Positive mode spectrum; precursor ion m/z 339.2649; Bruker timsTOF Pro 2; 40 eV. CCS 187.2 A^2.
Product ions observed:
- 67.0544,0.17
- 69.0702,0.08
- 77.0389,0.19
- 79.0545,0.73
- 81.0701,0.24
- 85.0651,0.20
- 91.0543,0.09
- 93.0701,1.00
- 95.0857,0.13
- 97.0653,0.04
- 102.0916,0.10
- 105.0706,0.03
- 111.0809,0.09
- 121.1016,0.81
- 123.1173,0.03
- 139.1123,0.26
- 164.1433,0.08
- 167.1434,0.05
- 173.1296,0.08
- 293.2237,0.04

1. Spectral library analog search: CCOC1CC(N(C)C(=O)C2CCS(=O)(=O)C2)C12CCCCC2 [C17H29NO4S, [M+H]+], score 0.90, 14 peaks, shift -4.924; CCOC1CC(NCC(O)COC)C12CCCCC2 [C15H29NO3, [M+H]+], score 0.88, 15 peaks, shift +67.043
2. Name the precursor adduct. [M+H]+
3. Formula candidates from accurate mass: C16H35FN2O4 (-1.4 ppm), C19H34N2O3 (+2.0 ppm), C17H31FN6 (-5.3 ppm); 14 CHNOPSFCl formulas within 10 ppm
4. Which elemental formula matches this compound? C19H34N2O3
5. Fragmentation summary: 121.1016 C9H13+, 93.0701 C7H9+, 79.0545 C6H7+
6. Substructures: amide; tertiary amine
7. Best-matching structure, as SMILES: CCOC1CC(N(C)CC(=O)NCC2CCOC2)C12CCCCC2
